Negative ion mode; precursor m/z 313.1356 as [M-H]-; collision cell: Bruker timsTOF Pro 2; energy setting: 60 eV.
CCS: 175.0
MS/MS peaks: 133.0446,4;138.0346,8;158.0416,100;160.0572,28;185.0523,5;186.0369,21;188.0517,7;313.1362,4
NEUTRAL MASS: 314.1431
PRECURSOR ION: C18H18FN2O2-
FRAGMENTS: 188.0517 C11H7FNO-; 186.0369 C11H5FNO-; 185.0523 C11H6FN2-; 160.0572 C10H7FN-; 158.0416 C10H5FN-; 138.0346 C10H4N-
FORMULA: C18H19FN2O2
RDBE: 10
GROUPS: amide; benzene ring; pyrrolidine; aryl fluoride
SMILES: O=C(c1c[nH]cc1-c1ccc(F)cc1)N1CCC2(CCOC2)C1
NAME: 7-[4-(4-fluorophenyl)-1H-pyrrole-3-carbonyl]-2-oxa-7-azaspiro[4.4]nonane
